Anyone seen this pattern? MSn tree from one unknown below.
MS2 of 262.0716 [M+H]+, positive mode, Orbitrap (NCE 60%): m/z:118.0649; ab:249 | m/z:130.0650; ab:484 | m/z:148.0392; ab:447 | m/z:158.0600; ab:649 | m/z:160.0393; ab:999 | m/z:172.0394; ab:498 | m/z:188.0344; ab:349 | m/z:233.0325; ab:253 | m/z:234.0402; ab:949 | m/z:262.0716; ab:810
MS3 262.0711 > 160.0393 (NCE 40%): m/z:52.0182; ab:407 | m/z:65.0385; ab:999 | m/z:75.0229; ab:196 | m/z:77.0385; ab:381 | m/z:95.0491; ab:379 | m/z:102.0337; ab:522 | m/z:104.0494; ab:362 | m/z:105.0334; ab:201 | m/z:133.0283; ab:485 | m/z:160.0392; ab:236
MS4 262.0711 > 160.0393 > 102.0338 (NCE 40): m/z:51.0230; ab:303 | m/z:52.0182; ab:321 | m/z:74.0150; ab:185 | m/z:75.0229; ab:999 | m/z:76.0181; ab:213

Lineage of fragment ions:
C13H12NO5+ -(C4H6O3)-> C9H6NO2+ -(C2H2O2)-> C7H4N+
{"formula": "C13H11NO5", "smiles": "O1COc2cc3c(=O)c(C(=O)O)cn(CC)c3cc21", "name": "oxolinic acid"}
